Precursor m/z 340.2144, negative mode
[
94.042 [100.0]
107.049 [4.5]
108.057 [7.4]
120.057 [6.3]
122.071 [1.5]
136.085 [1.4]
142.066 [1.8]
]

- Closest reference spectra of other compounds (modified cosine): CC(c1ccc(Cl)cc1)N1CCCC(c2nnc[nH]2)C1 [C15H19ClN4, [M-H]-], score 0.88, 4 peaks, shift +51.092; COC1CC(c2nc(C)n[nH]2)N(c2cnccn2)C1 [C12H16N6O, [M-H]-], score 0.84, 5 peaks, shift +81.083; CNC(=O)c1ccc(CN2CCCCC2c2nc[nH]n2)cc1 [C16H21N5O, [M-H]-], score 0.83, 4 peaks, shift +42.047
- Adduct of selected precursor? [M-H]-
- Neutral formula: C19H27N5O
- Substructure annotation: amide; tertiary amine; benzene ring; piperidine
- Which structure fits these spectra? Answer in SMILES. CCN(CC)C(=O)C(c1ccccc1)N1CCC(c2nnc[nH]2)CC1
- Substance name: N,N-diethyl-2-phenyl-2-[4-(4H-1,2,4-triazol-3-yl)piperidin-1-yl]acetamide
- Instrument: Bruker timsTOF Pro 2
- Collision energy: 60 eV
- CCS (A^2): 188.9
